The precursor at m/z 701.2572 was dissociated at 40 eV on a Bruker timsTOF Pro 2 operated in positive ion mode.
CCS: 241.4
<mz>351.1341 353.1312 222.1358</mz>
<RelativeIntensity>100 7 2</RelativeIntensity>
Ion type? [2M+H]+
From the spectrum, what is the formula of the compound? C15H19ClN6O2
Unsaturation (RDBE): 9
SMILES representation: Cc1nnc2n1CC(C(=O)NCCOc1cncc(Cl)c1)N(C)C2
